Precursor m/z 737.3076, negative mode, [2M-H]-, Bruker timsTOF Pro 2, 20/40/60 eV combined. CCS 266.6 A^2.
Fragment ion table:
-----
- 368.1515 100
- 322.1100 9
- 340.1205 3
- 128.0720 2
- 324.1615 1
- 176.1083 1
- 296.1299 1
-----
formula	C21H23NO5
fragments	368.1515 C21H22NO5-, 322.1100 C19H16NO4-
smiles	CCOc1ccccc1Oc1ccccc1C(=O)N1CCC(C(=O)O)CC1
name	1-[2-(2-ethoxyphenoxy)benzoyl]piperidine-4-carboxylic acid
